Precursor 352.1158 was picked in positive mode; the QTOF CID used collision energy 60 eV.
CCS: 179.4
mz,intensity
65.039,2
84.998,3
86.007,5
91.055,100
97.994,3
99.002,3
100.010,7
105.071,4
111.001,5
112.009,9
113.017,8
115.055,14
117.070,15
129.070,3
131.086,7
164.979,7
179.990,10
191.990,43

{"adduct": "[M+H]+", "neutral_mass": "351.1075", "precursor_ion": "C16H22N3O2S2+", "fragments": "179.990 C3H6N3O2S2+; 164.979 C3H5N2O2S2+; 131.086 C10H11+; 117.070 C9H9+; 115.055 C9H7+; 113.017 C4H5N2S+; 112.009 C4H4N2S+; 91.055 C7H7+", "diagnostic_ions": "91.055 = benzyl/tropylium", "formula": "C16H21N3O2S2", "rdbe": "8", "groups": "aniline nitrogen; sulfonamide; benzene ring; piperidine; thiazole", "smiles": "NS(=O)(=O)c1cnc(N2CCCCC2CCc2ccccc2)s1"}
